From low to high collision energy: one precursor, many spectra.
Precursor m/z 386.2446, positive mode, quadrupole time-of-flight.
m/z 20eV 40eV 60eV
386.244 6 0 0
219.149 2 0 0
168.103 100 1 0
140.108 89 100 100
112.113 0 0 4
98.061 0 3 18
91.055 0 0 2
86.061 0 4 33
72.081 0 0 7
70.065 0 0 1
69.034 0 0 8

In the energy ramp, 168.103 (C9H14NO2+) starts as the base peak and 140.108 (C8H14NO+) ends as it.
adduct	[M+H]+
formula	C22H31N3O3
smiles	Cc1ccccc1C(=O)NC1CCN(C(=O)C(C(C)C)N2CCCC2=O)CC1
